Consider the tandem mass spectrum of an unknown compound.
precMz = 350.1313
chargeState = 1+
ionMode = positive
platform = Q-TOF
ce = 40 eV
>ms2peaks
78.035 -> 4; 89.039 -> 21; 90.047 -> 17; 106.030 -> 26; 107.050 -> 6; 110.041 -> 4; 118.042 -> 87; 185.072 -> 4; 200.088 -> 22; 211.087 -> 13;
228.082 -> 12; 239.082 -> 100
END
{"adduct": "[M+H]+", "neutral_mass": "349.1227", "precursor_ion": "C20H17FN3O2+", "fragments": "239.082 C14H11N2O2+; 211.087 C13H11N2O+; 200.088 C13H11FN+", "formula": "C20H16FN3O2", "rdbe": "14", "groups": "amide; benzene ring; pyridine; aryl fluoride", "smiles": "O=C(NCc1ccc(C(=O)Nc2ccc(F)cc2)cc1)c1ccncc1"}
